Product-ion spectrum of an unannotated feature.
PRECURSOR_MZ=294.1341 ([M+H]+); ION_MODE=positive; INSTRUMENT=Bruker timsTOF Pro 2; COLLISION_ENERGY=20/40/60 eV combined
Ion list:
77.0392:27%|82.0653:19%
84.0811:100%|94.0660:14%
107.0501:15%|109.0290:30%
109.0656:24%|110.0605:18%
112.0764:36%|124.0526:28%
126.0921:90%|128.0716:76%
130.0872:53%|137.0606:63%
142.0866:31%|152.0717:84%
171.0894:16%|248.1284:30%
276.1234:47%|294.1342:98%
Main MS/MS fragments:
152.0717 C8H10NO2+; 137.0606 C8H9O2+; 128.0716 C6H10NO2+; 126.0921 C7H12NO+; 84.0811 C5H10N+
Can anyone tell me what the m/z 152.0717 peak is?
C8H10NO2+
Which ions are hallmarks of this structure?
84.0811 = tetrahydropyridinium (piperidine type)
Elemental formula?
C15H19NO5
Unsaturation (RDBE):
7
In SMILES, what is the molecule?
COc1ccc(OCC(=O)N2CCCC(C(=O)O)C2)cc1
